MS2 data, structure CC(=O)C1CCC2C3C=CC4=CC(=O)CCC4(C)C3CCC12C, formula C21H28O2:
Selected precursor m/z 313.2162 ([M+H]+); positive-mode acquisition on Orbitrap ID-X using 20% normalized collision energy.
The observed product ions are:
> 30 % at m/z 295.206 [C21H27O+] 313.216 [C21H29O2+].
5–30 % at m/z 85.064 [C5H9O+] 173.096 [C12H13O+] 199.111 [C14H15O+] 229.159 [C16H21O+] 253.195 [C19H25+] 269.190 [C19H25O+].
